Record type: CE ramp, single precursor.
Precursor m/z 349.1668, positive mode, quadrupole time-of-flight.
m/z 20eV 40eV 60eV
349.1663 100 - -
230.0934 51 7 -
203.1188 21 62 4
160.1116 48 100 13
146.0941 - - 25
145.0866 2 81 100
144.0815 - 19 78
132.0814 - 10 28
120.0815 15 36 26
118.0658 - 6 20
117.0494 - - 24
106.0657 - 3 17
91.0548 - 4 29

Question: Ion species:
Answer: [M+H]+
Question: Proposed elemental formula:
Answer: C20H20N4O2
Question: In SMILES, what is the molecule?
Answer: CC1CN(C)c2ccccc2CN1C(=O)C(=O)Nc1ccc(C#N)cc1
